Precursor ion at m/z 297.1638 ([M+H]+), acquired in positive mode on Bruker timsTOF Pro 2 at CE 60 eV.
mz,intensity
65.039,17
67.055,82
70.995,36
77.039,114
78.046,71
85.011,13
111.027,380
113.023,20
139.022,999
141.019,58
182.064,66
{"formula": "C15H24N2O2S", "groups": "amide; methoxy; tertiary amine; piperidine; thiophene", "smiles": "COC1CCN(CCNC(=O)c2cc(C)sc2C)CC1"}
